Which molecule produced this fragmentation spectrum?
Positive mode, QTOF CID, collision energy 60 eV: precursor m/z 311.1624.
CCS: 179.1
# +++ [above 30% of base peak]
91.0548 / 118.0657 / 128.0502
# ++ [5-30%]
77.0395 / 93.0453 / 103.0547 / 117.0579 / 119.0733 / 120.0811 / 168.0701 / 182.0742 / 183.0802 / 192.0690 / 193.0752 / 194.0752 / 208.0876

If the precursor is [M+H]+, then M = 311.1624 - 1.0073 = 310.1551 Da.
Only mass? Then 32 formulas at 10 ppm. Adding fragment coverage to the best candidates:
C13H19FN6O2 -0.7 ppm, 92%
C14H23N4O2P -2.4 ppm, 92%
C16H18N6O +2.9 ppm, 100%
C15H23ClN4O -3.0 ppm, 76%
C13H22N6OS -7.9 ppm, 83%
Selected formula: C16H18N6O (error +2.9 ppm, RDBE 11).
My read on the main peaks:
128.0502 C9H6N+, loss of C7H13N5O
120.0811 C8H10N+, loss of C8H9N5O
119.0733 C8H9N+, loss of C8H10N5O
118.0657 C8H8N+, loss of C8H11N5O
103.0547 C8H7+, loss of C8H12N6O
91.0548 C7H7+, loss of C9H12N6O; benzyl/tropylium
77.0395 C6H5+, loss of C10H14N6O; phenyl
Observed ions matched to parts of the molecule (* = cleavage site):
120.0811 *CCc1ccc(N*)cc1
119.0733 *CCc1ccc(N*)cc1
118.0657 *CCc1ccc(N*)cc1
103.0547 *CCc1ccc(*)cc1
The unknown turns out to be N-{4-[2-(dimethylamino)ethyl]phenyl}-[1,2,3,4]tetrazolo[1,5-a]pyridine-8-carboxamide; its formula is C16H18N6O and its SMILES is n1nnc2c(C(=O)Nc3ccc(CCN(C)C)cc3)cccn12.
